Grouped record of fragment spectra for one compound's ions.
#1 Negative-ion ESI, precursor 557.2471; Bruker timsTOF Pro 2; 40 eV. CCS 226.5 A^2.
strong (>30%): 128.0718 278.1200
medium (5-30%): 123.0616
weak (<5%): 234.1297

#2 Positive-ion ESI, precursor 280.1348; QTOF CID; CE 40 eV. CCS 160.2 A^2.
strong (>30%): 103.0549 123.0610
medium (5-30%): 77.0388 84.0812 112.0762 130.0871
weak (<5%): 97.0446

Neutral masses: 279.1272 from 557.2471 as [2M-H]-; 279.1275 from 280.1348 as [M+H]+.
Give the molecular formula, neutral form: C15H18FNO3. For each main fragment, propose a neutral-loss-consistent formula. from the [M+H]+ precursor, 130.0871 C6H12NO2+; 123.0610 C8H8F+; 112.0762 C6H10NO+; 84.0812 C5H10N+; 77.0388 C6H5+. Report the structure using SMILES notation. CC(C(=O)N1CCCC(C(=O)O)C1)c1cccc(F)c1. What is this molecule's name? 1-[2-(3-fluorophenyl)propanoyl]piperidine-3-carboxylic acid.
